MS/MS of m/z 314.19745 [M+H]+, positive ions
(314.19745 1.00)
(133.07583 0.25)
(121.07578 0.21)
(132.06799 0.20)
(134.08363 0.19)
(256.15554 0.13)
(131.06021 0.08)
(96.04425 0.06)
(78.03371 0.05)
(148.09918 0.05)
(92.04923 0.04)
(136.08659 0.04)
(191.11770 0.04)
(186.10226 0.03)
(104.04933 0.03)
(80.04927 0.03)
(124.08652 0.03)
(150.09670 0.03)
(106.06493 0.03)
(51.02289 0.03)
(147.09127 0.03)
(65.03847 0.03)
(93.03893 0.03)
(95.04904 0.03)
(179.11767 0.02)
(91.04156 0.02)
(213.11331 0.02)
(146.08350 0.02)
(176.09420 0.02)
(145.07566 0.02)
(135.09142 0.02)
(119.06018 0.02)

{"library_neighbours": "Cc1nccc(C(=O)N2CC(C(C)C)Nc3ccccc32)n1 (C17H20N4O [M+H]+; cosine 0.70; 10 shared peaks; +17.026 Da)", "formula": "C17H23N5O", "smiles": "c1cc(CNc2ncc(C)c(C)n2)cc(N2CCOC(C)C2)n1", "instrument": "Orbitrap ID-X, MSn scans merged into one pseudo-MS2", "collision_energy": "merged NCE 15/20/40/45/60"}
